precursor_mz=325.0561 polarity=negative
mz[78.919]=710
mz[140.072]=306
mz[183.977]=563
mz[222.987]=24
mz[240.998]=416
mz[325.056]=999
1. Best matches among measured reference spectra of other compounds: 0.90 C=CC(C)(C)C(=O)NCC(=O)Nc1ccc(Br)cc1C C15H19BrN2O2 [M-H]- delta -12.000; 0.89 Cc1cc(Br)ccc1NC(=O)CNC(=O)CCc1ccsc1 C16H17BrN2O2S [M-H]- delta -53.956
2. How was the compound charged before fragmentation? [M-H]-
3. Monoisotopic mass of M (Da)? 326.0630
4. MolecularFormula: C14H19BrN2O2
5. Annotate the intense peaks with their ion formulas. 240.998 C9H10BrN2O-; 183.977 C7H7BrN-; 140.072 C7H10NO2-; 78.919 Br-
6. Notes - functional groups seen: amide, benzene ring, aryl bromide
7. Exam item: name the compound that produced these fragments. N-{[(4-bromo-2-methylphenyl)carbamoyl]methyl}-2-methylbutanamide
8. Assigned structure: C(C)(CC)C(=O)NCC(=O)Nc1ccc(Br)cc1C
9. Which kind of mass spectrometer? Bruker timsTOF Pro 2
10. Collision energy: stepped 20/40/60 eV
11. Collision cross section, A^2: 173.9
